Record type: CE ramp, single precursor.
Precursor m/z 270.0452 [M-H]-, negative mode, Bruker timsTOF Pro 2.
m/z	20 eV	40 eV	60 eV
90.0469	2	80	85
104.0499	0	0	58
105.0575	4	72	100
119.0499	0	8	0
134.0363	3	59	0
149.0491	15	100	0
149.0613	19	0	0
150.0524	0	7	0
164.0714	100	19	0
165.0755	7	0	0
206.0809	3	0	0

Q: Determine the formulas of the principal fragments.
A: 134.0363 C8H6O2-; 90.0469 C7H6-
Q: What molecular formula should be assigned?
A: C11H13NO5S
Q: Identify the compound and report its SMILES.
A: CNC(=O)CS(=O)(=O)c1ccc(C(=O)OC)cc1
